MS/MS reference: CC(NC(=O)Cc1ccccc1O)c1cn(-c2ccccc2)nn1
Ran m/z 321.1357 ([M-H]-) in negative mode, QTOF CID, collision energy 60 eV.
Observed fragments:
# mass/charge;RelativeIntensity
107.0506;1.00
92.0510;0.93
116.0502;0.37
133.0294;0.30
106.0428;0.08
143.0612;0.08
118.0661;0.07
77.0404;0.06
117.0486;0.04
159.0914;0.03
105.0348;0.03
157.0775;0.03
CCS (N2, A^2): 175.6
